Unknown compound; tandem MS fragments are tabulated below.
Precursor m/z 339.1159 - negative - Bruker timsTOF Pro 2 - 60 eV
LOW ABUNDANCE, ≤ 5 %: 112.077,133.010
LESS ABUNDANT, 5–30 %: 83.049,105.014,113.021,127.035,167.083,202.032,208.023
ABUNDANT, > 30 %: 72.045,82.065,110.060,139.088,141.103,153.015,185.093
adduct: [M-H]-
neutral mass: 340.1235
precursor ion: C16H17F2N2O4-
fragments: 185.093 C8H13N2O3-, 153.015 C8H3F2O-, 141.103 C7H13N2O-, 139.088 C7H11N2O-, 127.035 C7H5F2-, 110.060 C6H8NO-, 82.065 C5H8N-, 72.045 C3H6NO-
formula: C16H18F2N2O4
rdbe: 8
groups: carboxylic acid; amide; benzene ring; piperidine; aryl fluoride
smiles: CNC(=O)C1CCC(C(=O)O)N(C(=O)Cc2cccc(F)c2F)C1
name: (2S,5S)-1-[2-(2,3-difluorophenyl)acetyl]-5-(methylcarbamoyl)piperidine-2-carboxylic acid
